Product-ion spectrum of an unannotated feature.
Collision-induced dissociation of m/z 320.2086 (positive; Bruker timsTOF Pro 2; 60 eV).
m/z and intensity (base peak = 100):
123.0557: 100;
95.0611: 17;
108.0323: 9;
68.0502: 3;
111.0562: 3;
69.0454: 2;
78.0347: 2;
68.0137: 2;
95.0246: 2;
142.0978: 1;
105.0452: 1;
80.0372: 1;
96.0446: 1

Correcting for [M+H]+, the parent compound comes out at 320.2086 - 1.0073 = 319.2013 Da.
11 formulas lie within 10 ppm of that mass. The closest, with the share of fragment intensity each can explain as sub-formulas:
C16H25N5O2 +1.6 ppm, 100%
C11H26ClN9 +4.2 ppm, 96%
C14H24F3N5 +9.2 ppm, 90%
C11H23F2N9 -9.8 ppm, 91%
Annotation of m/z 111.0562 as C5H7N2O+ requires C16H25N5O2; C11H26ClN9 cannot supply it.
Most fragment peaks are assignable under C16H25N5O2, so it is kept (+1.6 ppm, RDBE 7).
MS2 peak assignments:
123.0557 C6H7N2O+, loss of C10H19N3O
95.0611 C5H7N2+, loss of C11H19N3O2
68.0502 C4H6N+, loss of C12H20N4O2
Which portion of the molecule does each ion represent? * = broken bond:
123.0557 *C(=O)c1cnn(*)c1CC
95.0611 *c1cnn(*)c1CC
Identified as CCc1c(C(=O)N2CCN3C(=O)NCC3C2)cnn1CC(C)C (molecular formula C16H25N5O2).
Be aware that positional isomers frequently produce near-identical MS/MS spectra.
